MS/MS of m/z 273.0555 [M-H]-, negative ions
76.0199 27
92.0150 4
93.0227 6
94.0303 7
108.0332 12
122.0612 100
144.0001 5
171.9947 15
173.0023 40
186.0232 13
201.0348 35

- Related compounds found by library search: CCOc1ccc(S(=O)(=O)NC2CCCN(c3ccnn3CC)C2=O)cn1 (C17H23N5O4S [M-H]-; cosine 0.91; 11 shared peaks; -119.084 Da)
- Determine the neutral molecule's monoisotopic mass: 274.0623
- what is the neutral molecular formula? C10H14N2O5S
- Determine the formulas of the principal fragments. 201.0348 C7H9N2O3S-; 173.0023 C5H5N2O3S-; 171.9947 C5H4N2O3S-; 122.0612 C7H8NO-; 76.0199 C5H2N-
- Precursor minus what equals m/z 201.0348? C3H4O2
- Structure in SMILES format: CCOc1ccc(S(=O)(=O)NC(C)C(=O)O)cn1
- MS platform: Bruker timsTOF Pro 2
- Energy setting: 40 eV
- Collision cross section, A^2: 162.1
